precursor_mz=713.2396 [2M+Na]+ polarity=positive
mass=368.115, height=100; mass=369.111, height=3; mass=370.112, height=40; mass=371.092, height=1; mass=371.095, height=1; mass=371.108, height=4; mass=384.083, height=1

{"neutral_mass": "345.1244", "formula": "C18H20ClN3O2", "instrument": "Bruker timsTOF Pro 2", "collision_energy": "20 eV", "ccs": "257.5"}
